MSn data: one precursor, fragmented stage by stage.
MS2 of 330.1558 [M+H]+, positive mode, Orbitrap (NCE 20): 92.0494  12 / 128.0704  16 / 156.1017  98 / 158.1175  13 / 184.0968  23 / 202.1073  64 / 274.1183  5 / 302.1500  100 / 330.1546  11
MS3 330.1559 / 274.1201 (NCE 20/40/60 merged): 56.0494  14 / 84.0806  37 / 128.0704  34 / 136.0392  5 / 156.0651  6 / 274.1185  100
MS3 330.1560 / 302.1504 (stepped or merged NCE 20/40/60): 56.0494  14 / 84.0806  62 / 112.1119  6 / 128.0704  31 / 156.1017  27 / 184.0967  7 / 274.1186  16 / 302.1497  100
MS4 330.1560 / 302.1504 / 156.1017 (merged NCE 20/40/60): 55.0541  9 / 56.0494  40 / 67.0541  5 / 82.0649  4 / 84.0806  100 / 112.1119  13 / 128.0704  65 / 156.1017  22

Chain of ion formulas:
C16H20N5O3+, minus C2H4N2 gives C14H16N3O3+
C16H20N5O3+, minus N2 gives C16H20N3O3+, minus C8H6N2O gives C8H14NO2+
Candidate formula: C16H19N5O3. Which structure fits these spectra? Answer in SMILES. CCOC(=O)C1CCCN(C(=O)c2nnn(-c3ccccc3)n2)C1.
